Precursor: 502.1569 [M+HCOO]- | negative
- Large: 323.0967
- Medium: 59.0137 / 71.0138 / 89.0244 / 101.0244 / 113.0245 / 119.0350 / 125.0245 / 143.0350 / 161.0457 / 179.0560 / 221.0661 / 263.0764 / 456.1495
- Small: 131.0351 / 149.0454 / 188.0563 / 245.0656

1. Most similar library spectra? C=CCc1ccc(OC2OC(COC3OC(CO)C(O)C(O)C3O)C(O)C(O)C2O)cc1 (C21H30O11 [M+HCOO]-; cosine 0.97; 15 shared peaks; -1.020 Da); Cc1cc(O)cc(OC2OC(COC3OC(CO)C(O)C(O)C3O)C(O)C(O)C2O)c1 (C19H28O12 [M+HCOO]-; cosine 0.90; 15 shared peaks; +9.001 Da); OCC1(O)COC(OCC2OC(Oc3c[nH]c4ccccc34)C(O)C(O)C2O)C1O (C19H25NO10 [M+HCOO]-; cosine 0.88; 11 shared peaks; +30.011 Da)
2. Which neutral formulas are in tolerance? C20H27NO11 (+0.6 ppm), C24H25ClFN3O3 (+4.0 ppm), C15H32F4N3O2PS2 (-5.0 ppm); 122 CHNOPSFCl formulas within 5 ppm
3. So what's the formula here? C20H27NO11
4. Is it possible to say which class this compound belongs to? Carbohydrates and carbohydrate conjugates
5. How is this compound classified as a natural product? Amino acids and Peptides; Amino acid glycosides; Cyanogenic glycosides
6. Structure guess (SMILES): N#CC(OC1OC(COC2OC(CO)C(O)C(O)C2O)C(O)C(O)C1O)c1ccccc1
7. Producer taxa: Prunus armeniaca, Prunus persica, Prunus domestica, Prunus sibirica and others
8. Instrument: Orbitrap ID-X
9. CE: 20% (normalized)
